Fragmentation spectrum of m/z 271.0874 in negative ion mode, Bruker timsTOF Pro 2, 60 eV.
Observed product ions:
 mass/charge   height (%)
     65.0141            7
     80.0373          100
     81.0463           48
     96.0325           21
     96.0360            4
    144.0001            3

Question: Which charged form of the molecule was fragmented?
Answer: [M-H]-
Question: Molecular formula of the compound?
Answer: C10H16N4O3S
Question: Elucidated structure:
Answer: Cc1[nH]ncc1S(=O)(=O)N(C)CC(=O)NC1CC1
Question: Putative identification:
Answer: N-cyclopropyl-2-(N-methyl-5-methyl-1H-pyrazole-4-sulfonamido)acetamide
